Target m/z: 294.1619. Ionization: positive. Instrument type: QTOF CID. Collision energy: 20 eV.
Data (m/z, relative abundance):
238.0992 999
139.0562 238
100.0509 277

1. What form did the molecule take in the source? [M+H]+
2. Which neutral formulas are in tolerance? C8H20FN9S (-0.1 ppm), C17H24ClNO (-0.1 ppm), C12H21F2N3O3 (-1.6 ppm), C15H20FN3O2 (+2.3 ppm); 14 CHNOPSFCl formulas within 10 ppm
3. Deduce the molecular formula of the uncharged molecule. C15H20FN3O2
4. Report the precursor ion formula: C15H21FN3O2+
5. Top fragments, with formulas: 238.0992 C11H13FN3O2+; 139.0562 C8H8FO+; 100.0509 C3H6N3O+
6. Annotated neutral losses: C4H8 (butene) to 238.0992
7. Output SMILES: CC(C)(C)n1nc(C)n(CCOc2ccc(F)cc2)c1=O
8. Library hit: 1-tert-butyl-4-[2-(4-fluorophenoxy)ethyl]-3-methyl-4,5-dihydro-1H-1,2,4-triazol-5-one
